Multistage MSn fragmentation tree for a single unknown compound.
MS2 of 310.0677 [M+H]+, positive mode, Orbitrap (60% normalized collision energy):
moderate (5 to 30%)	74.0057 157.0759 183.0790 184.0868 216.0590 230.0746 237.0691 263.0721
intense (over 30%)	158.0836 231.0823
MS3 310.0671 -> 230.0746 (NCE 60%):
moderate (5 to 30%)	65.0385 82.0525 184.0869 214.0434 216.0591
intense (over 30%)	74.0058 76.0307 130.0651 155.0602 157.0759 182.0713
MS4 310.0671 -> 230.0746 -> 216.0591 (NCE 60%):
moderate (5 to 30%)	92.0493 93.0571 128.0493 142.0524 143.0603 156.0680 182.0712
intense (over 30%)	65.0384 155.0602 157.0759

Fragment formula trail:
C13H16N3O2S2+ -(CH4O2S)-> C12H12N3S+ -(CH2)-> C11H10N3S+
1. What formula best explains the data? C13H15N3O2S2
2. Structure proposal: CSc1ncc(C)c(Nc2ccc(S(C)(=O)=O)cc2)n1
